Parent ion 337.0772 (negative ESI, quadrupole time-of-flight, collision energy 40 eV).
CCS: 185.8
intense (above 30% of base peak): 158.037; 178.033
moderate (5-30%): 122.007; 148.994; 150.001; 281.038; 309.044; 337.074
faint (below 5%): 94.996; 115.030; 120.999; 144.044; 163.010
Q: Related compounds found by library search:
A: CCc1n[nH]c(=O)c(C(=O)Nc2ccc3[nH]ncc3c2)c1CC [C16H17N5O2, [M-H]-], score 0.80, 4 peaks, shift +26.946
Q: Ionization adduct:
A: [M-H]-
Q: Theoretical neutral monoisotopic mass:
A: 338.0837
Q: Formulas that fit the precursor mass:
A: C17H14N4O2S (+2.2 ppm), C11H14ClF3N6O (-7.4 ppm), C20H16FO2P (-8.0 ppm); 104 CHNOPSFCl formulas within 10 ppm
Q: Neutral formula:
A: C17H14N4O2S
Q: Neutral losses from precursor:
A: C2H4 (ethylene) to 309.044
Q: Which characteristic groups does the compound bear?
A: amide, lactam, thioether, benzene ring, pyrazole
Q: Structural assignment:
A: c12cc(C(=O)Nc3ccc4[nH]ncc4c3)ccc1SCCC(=O)N2
